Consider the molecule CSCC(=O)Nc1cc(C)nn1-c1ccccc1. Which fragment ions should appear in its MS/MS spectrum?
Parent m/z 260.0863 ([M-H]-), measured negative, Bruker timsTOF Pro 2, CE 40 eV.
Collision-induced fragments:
           mz Intensity [%]    Annotation
       65.016             5
       81.046             2       C4H5N2-
       92.050            15
      122.035             7      C5H4N3O-
      172.089           100     C10H10N3-
Collision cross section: 162.1
